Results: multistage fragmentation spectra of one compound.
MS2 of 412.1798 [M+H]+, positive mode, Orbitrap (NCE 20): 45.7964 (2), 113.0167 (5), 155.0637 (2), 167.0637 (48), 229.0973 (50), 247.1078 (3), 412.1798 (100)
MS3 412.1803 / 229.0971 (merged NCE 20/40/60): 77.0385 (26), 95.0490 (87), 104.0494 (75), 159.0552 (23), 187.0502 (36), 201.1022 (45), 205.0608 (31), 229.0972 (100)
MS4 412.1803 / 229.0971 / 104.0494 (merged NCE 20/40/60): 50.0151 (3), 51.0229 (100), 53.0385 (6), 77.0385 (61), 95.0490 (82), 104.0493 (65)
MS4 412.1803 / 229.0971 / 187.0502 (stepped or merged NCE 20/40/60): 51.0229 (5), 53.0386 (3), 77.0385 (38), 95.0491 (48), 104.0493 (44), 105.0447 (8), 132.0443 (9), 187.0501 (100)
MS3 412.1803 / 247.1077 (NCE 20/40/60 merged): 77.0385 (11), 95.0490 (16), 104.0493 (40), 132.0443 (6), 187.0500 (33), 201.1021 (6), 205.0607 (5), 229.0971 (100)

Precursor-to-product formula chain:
C21H26N5O2S+, minus C8H13N3S gives C13H13N2O2+, minus C3H6 gives C10H7N2O2+
Q: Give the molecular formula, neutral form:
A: C21H25N5O2S
Q: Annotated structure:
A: CCCOc1cn(-c2ccccc2)nc1C(=O)NC1CCN(c2nccs2)CC1
Q: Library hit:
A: 1-phenyl-4-propoxy-N-[1-(1,3-thiazol-2-yl)piperidin-4-yl]-1H-pyrazole-3-carboxamide
